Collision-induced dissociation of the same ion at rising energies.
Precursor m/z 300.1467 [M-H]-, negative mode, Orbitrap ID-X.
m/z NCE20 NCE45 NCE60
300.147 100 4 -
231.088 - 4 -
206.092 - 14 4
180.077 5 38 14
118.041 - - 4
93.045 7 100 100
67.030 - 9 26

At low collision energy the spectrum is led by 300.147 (C15H18N5O2-); at high energy, 93.045 (C5H5N2-) takes over.
Fragments	206.092 C10H12N3O2-; 180.077 C8H10N3O2-; 93.045 C5H5N2-; 67.030 C3H3N2-
Formula	C15H19N5O2
Smiles	COCc1cc(=O)nc(N2CCN(c3ccccn3)CC2)[nH]1
